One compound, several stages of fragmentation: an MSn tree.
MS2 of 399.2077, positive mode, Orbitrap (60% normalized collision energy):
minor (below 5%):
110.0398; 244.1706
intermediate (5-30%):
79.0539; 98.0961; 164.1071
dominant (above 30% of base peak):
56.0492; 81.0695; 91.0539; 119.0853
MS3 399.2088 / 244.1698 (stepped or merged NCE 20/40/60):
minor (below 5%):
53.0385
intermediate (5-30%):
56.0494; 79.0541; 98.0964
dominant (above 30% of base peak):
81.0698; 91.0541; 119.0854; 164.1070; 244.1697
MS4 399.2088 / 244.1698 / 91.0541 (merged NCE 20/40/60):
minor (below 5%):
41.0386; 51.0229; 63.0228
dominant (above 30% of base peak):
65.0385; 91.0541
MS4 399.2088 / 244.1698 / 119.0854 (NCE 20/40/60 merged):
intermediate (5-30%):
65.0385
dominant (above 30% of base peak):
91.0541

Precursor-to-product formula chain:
C23H28FN2O3+, minus C7H6FNO2 gives C16H22NO+, minus C9H15NO gives C7H7+
C23H28FN2O3+, minus C7H6FNO2 gives C16H22NO+, minus C7H11NO gives C9H11+
Adduct: [M+H]+
Formula: C23H27FN2O3
Smiles: CCC(C(=O)NC1CCCC(OC(=O)Nc2ccc(F)cc2)C1)c1ccccc1
